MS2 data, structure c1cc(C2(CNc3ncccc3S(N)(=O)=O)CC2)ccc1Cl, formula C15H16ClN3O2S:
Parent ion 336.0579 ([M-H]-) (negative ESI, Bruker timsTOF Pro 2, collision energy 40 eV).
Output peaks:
- STRONG (> 30 %): 336.0571 [C15H15ClN3O2S-] / 172.0183 [C5H6N3O2S-] / 157.0076 [C5H5N2O2S-] / 124.9936 / 93.0448 [C5H5N2-]
- MEDIUM (5–30 %): 184.0182 [C6H6N3O2S-] / 182.0027 / 151.0320 [C9H8Cl-] / 145.0075 / 118.0407 / 107.0483 / 96.9983 [C4H3NS-] / 91.0296 [C5H3N2-] / 79.9801 [H2NO2S-] / 77.9646 [NO2S-]
